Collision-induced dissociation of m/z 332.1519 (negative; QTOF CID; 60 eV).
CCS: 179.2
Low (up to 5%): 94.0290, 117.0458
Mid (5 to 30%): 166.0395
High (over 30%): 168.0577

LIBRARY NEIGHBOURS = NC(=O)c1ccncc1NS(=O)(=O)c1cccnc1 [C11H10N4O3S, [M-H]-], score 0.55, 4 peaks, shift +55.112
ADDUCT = [M-H]-
FORMULA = C19H19N5O
FRAGMENTS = 168.0577 C10H6N3-; 166.0395 C10H4N3-; 94.0290 C5H4NO-
SMILES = Cn1ccnc1C1OCCC1CNc1c(C#N)cnc2ccccc12
NAME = 4-({[(2R,3S)-2-(1-methyl-1H-imidazol-2-yl)oxolan-3-yl]methyl}amino)quinoline-3-carbonitrile
